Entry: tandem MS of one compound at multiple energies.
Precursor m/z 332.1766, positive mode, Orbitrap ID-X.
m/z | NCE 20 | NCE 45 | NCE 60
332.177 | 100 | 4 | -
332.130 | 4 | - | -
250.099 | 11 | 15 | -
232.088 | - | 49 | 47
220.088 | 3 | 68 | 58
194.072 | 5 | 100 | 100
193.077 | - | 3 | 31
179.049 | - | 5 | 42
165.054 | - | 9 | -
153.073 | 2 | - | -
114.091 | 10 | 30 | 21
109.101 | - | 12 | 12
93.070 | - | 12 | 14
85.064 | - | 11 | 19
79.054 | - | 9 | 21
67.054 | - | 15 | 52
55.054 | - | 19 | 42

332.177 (C18H23FN3O2+) dominates at low energy and 194.072 (C9H9FN3O+) at high energy.
Question: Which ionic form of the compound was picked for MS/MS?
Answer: [M+H]+
Question: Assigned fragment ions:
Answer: 250.099 C12H13FN3O2+; 232.088 C12H11FN3O+; 220.088 C11H11FN3O+; 194.072 C9H9FN3O+; 114.091 C6H12NO+; 109.101 C8H13+; 93.070 C7H9+; 85.064 C5H9O+
Question: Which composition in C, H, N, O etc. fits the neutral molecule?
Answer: C18H22FN3O2
Question: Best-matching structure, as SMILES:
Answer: c1(OC)ccc2c(NC3CCOC4(CCCC4)C3)ncnc2c1F
